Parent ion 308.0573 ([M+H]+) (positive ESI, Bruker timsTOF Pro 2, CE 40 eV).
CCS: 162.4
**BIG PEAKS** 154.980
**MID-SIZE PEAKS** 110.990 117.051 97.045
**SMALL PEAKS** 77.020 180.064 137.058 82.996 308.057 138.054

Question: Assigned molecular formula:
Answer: C12H12F3NO3S
Question: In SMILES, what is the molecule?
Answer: O=C(O)c1ccc(C(=O)N2CCCC(C(F)(F)F)C2)s1
